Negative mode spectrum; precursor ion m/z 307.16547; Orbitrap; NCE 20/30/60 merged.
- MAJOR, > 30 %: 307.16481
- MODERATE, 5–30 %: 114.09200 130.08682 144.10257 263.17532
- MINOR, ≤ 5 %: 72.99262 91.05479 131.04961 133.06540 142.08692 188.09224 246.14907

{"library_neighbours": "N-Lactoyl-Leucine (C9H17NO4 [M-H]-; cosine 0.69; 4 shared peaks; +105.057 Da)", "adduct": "[M-H]-", "candidate_formulas": "C17H25FN2S (+1.6 ppm), C16H24N2O4 (-2.8 ppm), C16H27ClF2O (+2.9 ppm); 9 CHNOPSFCl formulas within 5 ppm", "formula": "C16H24N2O4", "class": "Hybrid peptides", "np_class": "Amino acids and Peptides > Small peptides > Dipeptides", "smiles": "CC(C)CC(NC(=O)C(O)C(N)Cc1ccccc1)C(=O)O", "name": "Bestatin"}
